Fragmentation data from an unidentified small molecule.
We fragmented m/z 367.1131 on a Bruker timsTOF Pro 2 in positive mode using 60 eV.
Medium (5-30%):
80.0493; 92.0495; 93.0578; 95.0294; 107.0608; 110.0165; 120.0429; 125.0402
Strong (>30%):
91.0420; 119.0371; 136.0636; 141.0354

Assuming [M+H]+, subtracting the adduct gives 367.1131 - 1.0073 = 366.1058 Da for the neutral.
There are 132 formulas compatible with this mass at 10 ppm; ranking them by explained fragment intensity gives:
C18H15FN6S -1.3 ppm, 100%
C12H14F4N6O3 -1.4 ppm, 100%
C17H19FN2O4S +2.4 ppm, 100%
The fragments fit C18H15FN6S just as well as C17H19FN2O4S, but the true formula is C17H19FN2O4S (+2.4 ppm, RDBE 9).
Peak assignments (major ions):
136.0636 C7H8N2O+, loss of C10H12FO3S
119.0371 C7H5NO+, loss of C10H15FNO3S
107.0608 C6H7N2+, loss of C11H13FO4S
95.0294 C6H4F+, loss of C11H16N2O4S
93.0578 C6H7N+, loss of C11H13FNO4S
92.0495 C6H6N+, loss of C11H14FNO4S
91.0420 C6H5N+, loss of C11H15FNO4S
Assign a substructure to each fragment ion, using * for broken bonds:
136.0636 *NC(=O)c1ccc(N*)cc1
95.0294 *c1ccc(*)c(F)c1
93.0578 *Nc1ccc(*)cc1
92.0495 *Nc1ccc(*)cc1
Hence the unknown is COc1ccc(S(=O)(=O)Nc2ccc(C(=O)NC(C)C)cc2)c(F)c1, corresponding to C17H19FN2O4S.
